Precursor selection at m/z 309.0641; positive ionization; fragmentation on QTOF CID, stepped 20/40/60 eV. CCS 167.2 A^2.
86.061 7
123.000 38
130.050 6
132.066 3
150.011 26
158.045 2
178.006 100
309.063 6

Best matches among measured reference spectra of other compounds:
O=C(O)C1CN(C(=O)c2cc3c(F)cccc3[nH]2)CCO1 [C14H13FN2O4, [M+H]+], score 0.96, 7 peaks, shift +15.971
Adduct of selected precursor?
[M+H]+
Possible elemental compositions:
C14H13ClN2O4 (+1.4 ppm), C10H20ClF2O2PS (-3.2 ppm), C9H15F3O6S (+8.7 ppm); 78 CHNOPSFCl formulas within 10 ppm
Which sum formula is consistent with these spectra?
C14H13ClN2O4
Annotated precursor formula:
C14H14ClN2O4+
Exercise: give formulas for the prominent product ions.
178.006 C9H5ClNO+, 150.011 C8H5ClN+, 130.050 C5H8NO3+, 86.061 C4H8NO+
Calculate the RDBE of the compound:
9
Structure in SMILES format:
O=C(O)C1CN(C(=O)c2cc3cc(Cl)ccc3[nH]2)CCO1
